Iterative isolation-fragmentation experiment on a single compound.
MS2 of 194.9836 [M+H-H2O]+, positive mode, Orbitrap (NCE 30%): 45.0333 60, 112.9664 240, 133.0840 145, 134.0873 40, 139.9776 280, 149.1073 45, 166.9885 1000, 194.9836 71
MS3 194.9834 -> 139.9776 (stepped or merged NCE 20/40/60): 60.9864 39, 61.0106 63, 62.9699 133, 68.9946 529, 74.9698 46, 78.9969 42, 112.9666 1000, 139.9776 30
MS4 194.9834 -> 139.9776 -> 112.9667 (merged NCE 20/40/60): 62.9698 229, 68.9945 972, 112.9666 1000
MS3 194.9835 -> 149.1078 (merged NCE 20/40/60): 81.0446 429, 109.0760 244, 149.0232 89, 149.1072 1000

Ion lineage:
C5H2F3N2OS+ -(C2HNO)-> C3HF3NS+ -(CHN)-> C2F3S+
1. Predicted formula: C5H3F3N2O2S
2. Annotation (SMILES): Nc1nc(C(=O)O)c(C(F)(F)F)s1
